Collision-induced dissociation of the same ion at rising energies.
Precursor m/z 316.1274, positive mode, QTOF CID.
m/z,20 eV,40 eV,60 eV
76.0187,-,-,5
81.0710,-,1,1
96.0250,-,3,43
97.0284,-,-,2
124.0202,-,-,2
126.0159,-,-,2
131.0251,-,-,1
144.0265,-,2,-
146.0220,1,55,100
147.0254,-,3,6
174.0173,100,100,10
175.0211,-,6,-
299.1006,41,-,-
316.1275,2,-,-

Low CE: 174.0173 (C7H3F3NO+) most intense. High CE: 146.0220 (C6H3F3N+) most intense.
{"adduct": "[M+H]+", "fragments": "299.1006 C14H14F3N2O2+, 174.0173 C7H3F3NO+, 146.0220 C6H3F3N+", "formula": "C14H16F3N3O2", "smiles": "NC(=O)C1CCCC(NC(=O)c2cccnc2C(F)(F)F)C1", "name": "N-(3-carbamoylcyclohexyl)-2-(trifluoromethyl)pyridine-3-carboxamide"}
